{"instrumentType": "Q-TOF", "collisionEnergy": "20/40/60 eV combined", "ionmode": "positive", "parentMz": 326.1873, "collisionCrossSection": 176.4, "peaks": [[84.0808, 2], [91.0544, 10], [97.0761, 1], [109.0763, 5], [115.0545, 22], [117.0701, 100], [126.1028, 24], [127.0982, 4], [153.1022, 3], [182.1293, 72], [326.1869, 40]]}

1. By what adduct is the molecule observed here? [M+H]+
2. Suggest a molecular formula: C19H23N3O2
3. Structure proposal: CCc1nc(C2CCCN(C(=O)C3CCc4ccccc43)C2)no1
